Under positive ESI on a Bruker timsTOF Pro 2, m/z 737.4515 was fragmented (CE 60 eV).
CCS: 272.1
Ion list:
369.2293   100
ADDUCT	[2M+H]+
NEUTRAL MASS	368.2212
FORMULA	C21H28N4O2
